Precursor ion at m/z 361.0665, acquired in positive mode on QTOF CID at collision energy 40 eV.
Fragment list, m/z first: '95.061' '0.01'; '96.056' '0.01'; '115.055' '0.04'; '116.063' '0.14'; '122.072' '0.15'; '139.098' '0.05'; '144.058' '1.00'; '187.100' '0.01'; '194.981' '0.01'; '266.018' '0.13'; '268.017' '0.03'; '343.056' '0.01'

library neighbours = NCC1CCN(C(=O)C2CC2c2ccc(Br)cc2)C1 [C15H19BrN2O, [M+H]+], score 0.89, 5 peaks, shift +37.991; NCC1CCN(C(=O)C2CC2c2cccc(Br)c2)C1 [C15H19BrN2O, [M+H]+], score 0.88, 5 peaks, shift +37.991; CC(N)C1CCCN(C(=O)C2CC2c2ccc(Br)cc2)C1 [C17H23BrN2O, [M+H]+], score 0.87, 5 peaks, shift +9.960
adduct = [M+H]+
formula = C16H17BrN4O
groups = amide, benzene ring, aryl bromide
smiles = O=C(NCCNc1cnccn1)C1CC1c1ccc(Br)cc1
name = 2-(4-bromophenyl)-N-{2-[(pyrazin-2-yl)amino]ethyl}cyclopropane-1-carboxamide
